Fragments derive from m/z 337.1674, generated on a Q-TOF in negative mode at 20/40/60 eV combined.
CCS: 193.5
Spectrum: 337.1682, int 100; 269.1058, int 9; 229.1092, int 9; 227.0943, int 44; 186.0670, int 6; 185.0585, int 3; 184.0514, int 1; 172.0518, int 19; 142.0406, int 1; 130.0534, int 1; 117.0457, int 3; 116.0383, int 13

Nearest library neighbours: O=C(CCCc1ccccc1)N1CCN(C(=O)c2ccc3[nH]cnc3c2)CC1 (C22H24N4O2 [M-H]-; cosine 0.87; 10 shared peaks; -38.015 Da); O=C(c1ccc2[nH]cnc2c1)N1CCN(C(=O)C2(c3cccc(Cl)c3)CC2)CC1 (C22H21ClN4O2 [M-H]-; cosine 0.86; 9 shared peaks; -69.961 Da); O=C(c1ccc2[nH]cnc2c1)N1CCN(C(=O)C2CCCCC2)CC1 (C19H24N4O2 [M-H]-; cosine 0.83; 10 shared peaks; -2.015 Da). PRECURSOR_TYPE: [M-H]-. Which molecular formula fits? C19H22N4O2. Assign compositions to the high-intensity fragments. 227.0943 C12H11N4O-; 172.0518 C9H6N3O-; 116.0383 C7H4N2-. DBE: 11. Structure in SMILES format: O=C(CC1C=CCC1)N1CCN(C(=O)c2ccc3[nH]cnc3c2)CC1.
